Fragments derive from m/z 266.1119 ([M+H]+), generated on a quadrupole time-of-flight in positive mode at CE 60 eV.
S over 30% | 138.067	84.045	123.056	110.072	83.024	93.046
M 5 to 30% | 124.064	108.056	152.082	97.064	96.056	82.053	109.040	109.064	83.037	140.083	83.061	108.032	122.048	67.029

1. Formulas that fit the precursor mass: C10H14F3N3O2 (+3.1 ppm), C12H15N3O4 (-6.2 ppm), C13H13F2N3O (+7.4 ppm); 14 CHNOPSFCl formulas within 10 ppm
2. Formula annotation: C10H14F3N3O2
3. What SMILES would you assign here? c1(C)cc(OC)nc(NCCC(O)C(F)(F)F)n1
